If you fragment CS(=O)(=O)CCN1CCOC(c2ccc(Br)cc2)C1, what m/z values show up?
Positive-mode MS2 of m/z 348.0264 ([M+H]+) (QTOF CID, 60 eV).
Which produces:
Mz 130.066 Int 100 <C9H8N+>
Mz 207.976 Int 22 <C9H7BrN+>
Mz 209.993 Int 21 <C9H9BrN+>
Mz 158.097 Int 16 <C11H12N+>
Mz 104.063 Int 10 <C8H8+>
Mz 168.965 Int 10 <C7H6Br+>
Mz 91.056 Int 10 <C7H7+>
CCS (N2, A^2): 174.1
